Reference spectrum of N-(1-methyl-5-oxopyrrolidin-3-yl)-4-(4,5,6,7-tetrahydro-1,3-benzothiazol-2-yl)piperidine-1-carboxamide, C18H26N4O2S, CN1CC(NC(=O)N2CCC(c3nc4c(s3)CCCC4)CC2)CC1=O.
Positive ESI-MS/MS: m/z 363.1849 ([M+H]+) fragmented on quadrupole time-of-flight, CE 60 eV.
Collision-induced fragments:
98.060 <94>  140.053 <16>  152.053 <21>  177.061 <17>  178.069 <73>  179.077 <57>  190.069 <19>  191.076 <32>  192.083 <22>  193.089 <16>  206.100 <100>  249.106 <38>
